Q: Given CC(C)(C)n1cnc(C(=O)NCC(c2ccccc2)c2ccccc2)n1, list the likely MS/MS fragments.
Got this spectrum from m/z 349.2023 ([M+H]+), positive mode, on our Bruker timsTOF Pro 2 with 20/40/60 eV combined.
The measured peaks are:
strong (>30%): 293.140 181.102 166.078
medium (5-30%): 103.055 165.071 113.047 96.020 179.087
CCS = 191.2
